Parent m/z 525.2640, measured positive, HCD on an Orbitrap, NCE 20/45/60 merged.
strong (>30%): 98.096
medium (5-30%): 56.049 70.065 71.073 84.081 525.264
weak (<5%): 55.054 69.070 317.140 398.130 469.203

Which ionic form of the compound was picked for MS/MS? [M+H]+. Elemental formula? C27H36N6O3S. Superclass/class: Benzene and substituted derivatives / Benzenesulfonamides. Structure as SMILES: Cc1cnc(Nc2ccc(OCCN3CCCC3)cc2)nc1Nc1cccc(S(=O)(=O)NC(C)(C)C)c1. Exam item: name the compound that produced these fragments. Fedratinib.
